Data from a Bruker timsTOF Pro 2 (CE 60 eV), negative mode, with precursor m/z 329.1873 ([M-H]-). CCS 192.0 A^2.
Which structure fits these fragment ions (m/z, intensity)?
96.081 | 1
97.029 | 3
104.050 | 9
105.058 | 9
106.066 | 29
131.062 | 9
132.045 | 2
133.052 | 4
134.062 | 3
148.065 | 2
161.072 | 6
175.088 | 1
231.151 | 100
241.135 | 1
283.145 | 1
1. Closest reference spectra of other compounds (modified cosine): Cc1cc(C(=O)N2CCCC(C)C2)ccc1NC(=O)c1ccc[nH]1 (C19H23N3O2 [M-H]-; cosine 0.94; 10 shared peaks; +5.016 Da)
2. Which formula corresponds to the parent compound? C19H26N2O3
3. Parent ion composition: C19H25N2O3-
4. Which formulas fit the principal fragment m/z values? 231.151 C14H19N2O-; 161.072 C9H9N2O-; 131.062 C8H7N2-; 106.066 C7H8N-; 104.050 C7H6N-
5. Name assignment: 1-hydroxy-N-[2-methyl-4-(4-methylpiperidine-1-carbonyl)phenyl]cyclobutane-1-carboxamide
6. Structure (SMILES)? c1(C(=O)N2CCC(C)CC2)ccc(NC(=O)C2(O)CCC2)c(C)c1
